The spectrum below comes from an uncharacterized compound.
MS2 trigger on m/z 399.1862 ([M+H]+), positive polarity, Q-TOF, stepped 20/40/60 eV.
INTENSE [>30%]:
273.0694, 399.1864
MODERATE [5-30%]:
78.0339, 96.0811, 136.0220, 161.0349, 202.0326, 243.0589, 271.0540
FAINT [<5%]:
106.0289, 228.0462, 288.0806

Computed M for [M+H]+: 399.1862 - 1.0073 = 398.1789
Of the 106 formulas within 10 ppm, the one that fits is C21H26N4O2S (+3.2 ppm, RDBE 11).
Formulas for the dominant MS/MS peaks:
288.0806 C14H14N3O2S+, loss of C7H13N
273.0694 C14H13N2O2S+, loss of C7H14N2
271.0540 C14H11N2O2S+, loss of C7H16N2
243.0589 C13H11N2OS+, loss of C8H16N2O
161.0349 C8H5N2O2+, loss of C13H22N2S
96.0811 C6H10N+, loss of C15H17N3O2S
78.0339 C5H4N+, loss of C16H23N3O2S
Proposed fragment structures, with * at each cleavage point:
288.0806 *N(*)C(=O)c1cc(-c2cc(C)sc2C)nc2onc(C)c12
273.0694 *C(=O)c1cc(-c2cc(C)sc2C)nc2onc(C)c12
271.0540 *C(=O)c1cc(-c2cc(C)sc2C)nc2onc(C)c12
243.0589 *c1cc(-c2cc(C)sc2C)nc2onc(C)c12
Verdict: CNCC1CCCN(C(=O)c2cc(-c3cc(C)sc3C)nc3onc(C)c23)C1 (formula C21H26N4O2S).
Any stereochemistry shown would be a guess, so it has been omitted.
